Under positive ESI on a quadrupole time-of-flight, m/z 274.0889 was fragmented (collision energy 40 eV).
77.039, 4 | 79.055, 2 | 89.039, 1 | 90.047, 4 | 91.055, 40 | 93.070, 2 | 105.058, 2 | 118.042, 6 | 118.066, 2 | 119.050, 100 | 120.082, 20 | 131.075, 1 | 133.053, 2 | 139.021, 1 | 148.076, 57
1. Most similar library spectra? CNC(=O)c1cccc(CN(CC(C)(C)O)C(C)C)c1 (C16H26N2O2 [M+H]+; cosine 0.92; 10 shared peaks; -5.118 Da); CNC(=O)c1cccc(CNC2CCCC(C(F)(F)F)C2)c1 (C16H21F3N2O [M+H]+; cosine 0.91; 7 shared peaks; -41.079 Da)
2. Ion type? [M+H]+
3. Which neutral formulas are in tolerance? C15H15NO2S (-2.7 ppm), C8H15N7S2 (-5.2 ppm), C10H13ClFN5O (+8.6 ppm); 29 CHNOPSFCl formulas within 10 ppm
4. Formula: C15H15NO2S
5. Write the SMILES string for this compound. CNC(=O)c1cccc(CSc2ccccc2O)c1
